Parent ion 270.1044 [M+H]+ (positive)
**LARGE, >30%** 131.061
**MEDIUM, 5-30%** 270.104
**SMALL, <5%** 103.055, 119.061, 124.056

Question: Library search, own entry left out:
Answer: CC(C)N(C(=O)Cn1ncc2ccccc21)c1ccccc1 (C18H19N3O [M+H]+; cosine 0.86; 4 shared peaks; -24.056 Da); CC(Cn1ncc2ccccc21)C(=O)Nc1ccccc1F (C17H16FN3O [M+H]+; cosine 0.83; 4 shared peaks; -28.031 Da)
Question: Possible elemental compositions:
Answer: C15H12FN3O (+2.5 ppm), C13H17FNO2P (-3.6 ppm), C15H15N3S (-5.7 ppm), C10H15N5O2S (+9.2 ppm); 21 CHNOPSFCl formulas within 10 ppm
Question: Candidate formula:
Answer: C15H12FN3O
Question: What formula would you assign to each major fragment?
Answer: 131.061 C8H7N2+; 119.061 C7H7N2+
Question: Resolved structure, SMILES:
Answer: O=C(Cn1ncc2ccccc21)Nc1ccc(F)cc1
Question: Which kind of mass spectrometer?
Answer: Bruker timsTOF Pro 2
Question: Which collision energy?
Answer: 20 eV
Question: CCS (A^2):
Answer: 161.5
